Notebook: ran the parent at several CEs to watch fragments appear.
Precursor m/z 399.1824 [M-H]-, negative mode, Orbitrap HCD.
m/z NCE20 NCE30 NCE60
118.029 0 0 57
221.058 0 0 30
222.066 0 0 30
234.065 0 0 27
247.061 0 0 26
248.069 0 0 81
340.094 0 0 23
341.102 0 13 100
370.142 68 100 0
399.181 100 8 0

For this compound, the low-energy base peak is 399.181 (C24H23N4O2-) and the high-energy base peak is 341.102 (C20H13N4O2-).
Top-ranked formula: C24H24N4O2. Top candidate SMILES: CCOc1ccc(Nc2nc3ccccc3nc2Nc2ccc(OCC)cc2)cc1.
